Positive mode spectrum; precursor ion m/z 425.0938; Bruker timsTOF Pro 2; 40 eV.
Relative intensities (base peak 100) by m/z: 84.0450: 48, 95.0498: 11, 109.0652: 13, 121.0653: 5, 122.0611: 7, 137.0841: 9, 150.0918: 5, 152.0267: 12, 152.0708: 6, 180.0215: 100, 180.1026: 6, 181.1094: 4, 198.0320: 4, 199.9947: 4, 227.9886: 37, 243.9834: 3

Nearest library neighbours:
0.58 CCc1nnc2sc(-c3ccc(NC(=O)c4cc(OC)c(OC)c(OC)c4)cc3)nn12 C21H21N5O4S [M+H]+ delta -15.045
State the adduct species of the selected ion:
[M+H]+
Which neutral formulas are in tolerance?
C19H21ClN2O5S (+1.3 ppm), C17H12N8O6 (-3.4 ppm), C13H18F6N4OS2 (+9.2 ppm), C13H26ClFN2O6S2 (-9.3 ppm); 277 CHNOPSFCl formulas within 10 ppm
Determine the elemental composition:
C19H21ClN2O5S
Can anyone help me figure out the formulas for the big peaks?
227.9886 C9H7ClNO2S+, 180.1026 C10H14NO2+, 180.0215 C9H7ClNO+, 152.0267 C8H7ClN+, 122.0611 C7H8NO+, 109.0652 C7H9O+, 95.0498 C6H7O+, 84.0450 C4H6NO+
Any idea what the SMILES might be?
CCc1ccc(C2COCCN2S(=O)(=O)c2cc3c(cc2Cl)CCC(=O)N3)o1
Compound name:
6-chloro-7-{[3-(5-ethylfuran-2-yl)morpholin-4-yl]sulfonyl}-1,2,3,4-tetrahydroquinolin-2-one
